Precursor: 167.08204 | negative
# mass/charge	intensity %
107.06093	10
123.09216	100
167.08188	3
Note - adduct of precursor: [M-H]-
Computed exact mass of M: 168.0899
Give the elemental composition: C8H12N2O2
Structure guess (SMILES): C(=O)(O)c1nc[nH]c1C(C)(C)C
Which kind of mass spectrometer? Orbitrap ID-X
CE: NCE 30%
